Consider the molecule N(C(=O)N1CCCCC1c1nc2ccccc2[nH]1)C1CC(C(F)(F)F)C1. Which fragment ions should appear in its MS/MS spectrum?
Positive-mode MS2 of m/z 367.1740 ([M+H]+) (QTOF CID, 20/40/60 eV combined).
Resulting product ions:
up to 5%:
228.1136 [C13H14N3O+] 185.1075 [C12H13N2+] 92.0499 [C6H6N+]
5 to 30%:
367.1744 [C18H22F3N4O+]
over 30%:
119.0607 [C7H7N2+] 202.1344 [C12H16N3+] 84.0812 [C5H10N+]
